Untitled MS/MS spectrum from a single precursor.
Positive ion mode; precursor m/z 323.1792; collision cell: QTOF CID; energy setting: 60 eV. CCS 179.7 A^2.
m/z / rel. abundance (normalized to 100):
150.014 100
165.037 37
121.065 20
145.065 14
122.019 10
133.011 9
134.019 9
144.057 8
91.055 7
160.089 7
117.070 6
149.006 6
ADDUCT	[M+H]+
NEUTRAL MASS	322.1715
PRECURSOR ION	C17H27N2O2S+
FRAGMENTS	165.037 C9H9OS+; 150.014 C8H6OS+; 145.065 C10H9O+; 144.057 C10H8O+; 134.019 C8H6S+; 133.011 C8H5S+; 122.019 C7H6S+; 121.065 C8H9O+
DIAGNOSTIC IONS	91.055 = benzyl/tropylium
FORMULA	C17H26N2O2S
RDBE	6
GROUPS	amide, methoxy, secondary amine, thioether, benzene ring
SMILES	CNC(=O)C(C)(C)CNC1CCCSc2ccc(OC)cc21
NAME	3-[(7-methoxy-2,3,4,5-tetrahydro-1-benzothiepin-5-yl)amino]-N,2,2-trimethylpropanamide
